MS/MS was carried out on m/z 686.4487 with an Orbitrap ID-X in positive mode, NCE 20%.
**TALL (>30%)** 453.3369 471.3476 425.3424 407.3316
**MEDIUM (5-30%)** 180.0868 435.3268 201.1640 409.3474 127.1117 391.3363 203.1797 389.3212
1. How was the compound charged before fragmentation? [M+NH4]+
2. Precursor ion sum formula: C36H64NO11+
3. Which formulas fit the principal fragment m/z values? 471.3476 C30H47O4+; 453.3369 C30H45O3+; 425.3424 C29H45O2+
4. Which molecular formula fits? C36H60O11
5. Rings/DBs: 7
6. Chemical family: Terpene glycosides
7. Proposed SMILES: CC(CCC(O)C(C)(C)O)C1CCC2(C)C3CCC4C(C)(C(=O)OC5OC(CO)C(O)C(O)C5O)C(O)CC(O)C45CC35CCC12C
